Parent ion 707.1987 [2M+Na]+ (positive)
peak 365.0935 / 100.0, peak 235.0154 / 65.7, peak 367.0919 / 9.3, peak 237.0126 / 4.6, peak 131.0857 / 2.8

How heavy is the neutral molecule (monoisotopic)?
342.1038
Give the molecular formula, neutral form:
C18H18N2O3S
Proposed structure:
CC1Cc2ccccc2C1NS(=O)(=O)Cc1noc2ccccc12
Instrument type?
Bruker timsTOF Pro 2
Which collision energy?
40 eV
Collision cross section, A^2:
252.4
